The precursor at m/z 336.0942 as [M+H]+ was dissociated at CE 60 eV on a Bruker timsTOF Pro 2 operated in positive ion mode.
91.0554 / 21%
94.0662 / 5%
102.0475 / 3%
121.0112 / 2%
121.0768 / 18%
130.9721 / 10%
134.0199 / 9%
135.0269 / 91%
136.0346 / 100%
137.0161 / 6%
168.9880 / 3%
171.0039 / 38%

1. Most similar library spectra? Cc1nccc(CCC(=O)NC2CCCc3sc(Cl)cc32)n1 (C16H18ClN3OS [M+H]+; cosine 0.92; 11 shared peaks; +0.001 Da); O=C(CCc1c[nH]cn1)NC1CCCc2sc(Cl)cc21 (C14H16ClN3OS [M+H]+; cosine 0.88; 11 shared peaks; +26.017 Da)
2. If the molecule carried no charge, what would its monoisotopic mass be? 335.0859
3. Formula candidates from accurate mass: C16H18ClN3OS (+3.0 ppm), C17H16F2NO2P (-5.2 ppm), C10H19F2NO7S (+5.7 ppm), C13H14ClN7O2 (-8.4 ppm); 82 CHNOPSFCl formulas within 10 ppm
4. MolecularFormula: C16H18ClN3OS
5. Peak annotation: 171.0039 C8H8ClS+, 136.0346 C8H8S+, 135.0269 C8H7S+, 130.9721 C5H4ClS+, 121.0768 C7H9N2+
6. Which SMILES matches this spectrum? O=C(NC1CCCc2sc(Cl)cc21)C1CCc2[nH]ncc2C1
7. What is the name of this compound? N-(2-chloro-4,5,6,7-tetrahydro-1-benzothiophen-4-yl)-4,5,6,7-tetrahydro-1H-indazole-5-carboxamide
